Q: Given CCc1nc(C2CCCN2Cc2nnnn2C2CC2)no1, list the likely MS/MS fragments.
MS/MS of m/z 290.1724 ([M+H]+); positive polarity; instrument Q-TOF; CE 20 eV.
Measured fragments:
• 180.114		100 [C9H14N3O+]
• 95.061		21 [C5H7N2+]
• 192.125		7 [C9H14N5+]
• 70.065		4 [C4H8N+]
• 124.088		2 [C6H10N3+]
